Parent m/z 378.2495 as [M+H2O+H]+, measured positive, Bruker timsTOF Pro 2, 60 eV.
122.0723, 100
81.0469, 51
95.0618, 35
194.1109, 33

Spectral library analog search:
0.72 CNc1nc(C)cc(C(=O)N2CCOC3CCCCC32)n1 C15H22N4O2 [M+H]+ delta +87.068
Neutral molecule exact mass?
359.2321
Proposed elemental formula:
C19H29N5O2
Elucidated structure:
C1N(CC2CCCC2)CC12CN(C(=O)c1cc(C)nc(NC)n1)CCO2
Name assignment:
4-[2-(cyclopentylmethyl)-5-oxa-2,8-diazaspiro[3.5]nonane-8-carbonyl]-N,6-dimethylpyrimidin-2-amine
